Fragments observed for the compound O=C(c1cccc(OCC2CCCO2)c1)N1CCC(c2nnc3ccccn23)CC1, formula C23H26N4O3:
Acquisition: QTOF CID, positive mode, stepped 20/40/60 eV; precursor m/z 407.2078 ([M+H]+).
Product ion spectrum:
407.2094: 100 | 205.0867: 85
121.0291: 67 | 93.0343: 18
85.0657: 2
